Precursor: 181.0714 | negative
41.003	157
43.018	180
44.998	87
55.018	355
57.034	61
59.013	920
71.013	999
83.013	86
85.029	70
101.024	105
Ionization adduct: [M-H]-. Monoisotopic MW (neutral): 182.0790. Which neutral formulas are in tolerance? C6H14O6 (-2.0 ppm), C5H9F3N4 (+4.1 ppm). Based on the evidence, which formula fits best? C6H14O6. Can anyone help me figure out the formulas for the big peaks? 71.013 C3H3O2-; 59.013 C2H3O2-; 55.018 C3H3O-. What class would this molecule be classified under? Organooxygen compounds / Carbohydrates and carbohydrate conjugates. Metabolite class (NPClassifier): Carbohydrates > Saccharides > Monosaccharides. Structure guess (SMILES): C(O)(CO)C(O)C(O)C(O)CO. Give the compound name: Allitol. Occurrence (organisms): Theonella swinhoei, Aronia melanocarpa, Schefflera bodinieri and others. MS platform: Orbitrap ID-X. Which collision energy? NCE 60%.
